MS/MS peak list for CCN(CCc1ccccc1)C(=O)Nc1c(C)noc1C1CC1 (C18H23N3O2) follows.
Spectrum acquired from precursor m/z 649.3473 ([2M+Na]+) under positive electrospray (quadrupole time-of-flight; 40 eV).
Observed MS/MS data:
x: [170.092, 170.094, 268.130, 295.141, 336.168]
intensity: [3, 4, 19, 57, 100]
Ion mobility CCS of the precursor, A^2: 240.8
